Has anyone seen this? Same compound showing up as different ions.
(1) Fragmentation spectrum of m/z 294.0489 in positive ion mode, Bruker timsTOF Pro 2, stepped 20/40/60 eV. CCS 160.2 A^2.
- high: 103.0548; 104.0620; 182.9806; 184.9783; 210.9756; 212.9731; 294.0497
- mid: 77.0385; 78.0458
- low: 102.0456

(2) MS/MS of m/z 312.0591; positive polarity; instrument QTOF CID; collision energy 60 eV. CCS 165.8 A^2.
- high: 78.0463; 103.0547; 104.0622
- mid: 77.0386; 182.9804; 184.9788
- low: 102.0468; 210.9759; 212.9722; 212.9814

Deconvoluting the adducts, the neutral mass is 311.0522 from 294.0489 as [M+H-H2O]+; 311.0518 from 312.0591 as [M+H]+.
{"formula": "C14H18BrNO2", "fragments": "from the [M+H-H2O]+ precursor, 210.9756 C9H8BrO+; 182.9806 C8H8Br+; 104.0620 C8H8+; 103.0548 C8H7+; 77.0385 C6H5+", "name": "4-bromo-N-[(1-hydroxycyclobutyl)methyl]-2,5-dimethylbenzamide", "smiles": "Cc1cc(C(=O)NCC2(O)CCC2)c(C)cc1Br"}
